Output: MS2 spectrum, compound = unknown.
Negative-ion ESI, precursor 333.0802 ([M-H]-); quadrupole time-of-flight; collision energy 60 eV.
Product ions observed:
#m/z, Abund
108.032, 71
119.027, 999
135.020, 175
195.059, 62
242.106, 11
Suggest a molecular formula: C17H16ClFN2O2
Compound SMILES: O=C(Nc1ccncc1F)C1(c2cccc(Cl)c2)CCOCC1
